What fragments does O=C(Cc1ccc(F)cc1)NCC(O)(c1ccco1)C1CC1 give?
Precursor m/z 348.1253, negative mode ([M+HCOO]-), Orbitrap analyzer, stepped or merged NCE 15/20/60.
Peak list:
- SMALL (below 5%): 41.998,135.025
- MEDIUM (5-30%): 109.045,124.040
- LARGE (above 30% of base peak): 44.998,234.092,302.119
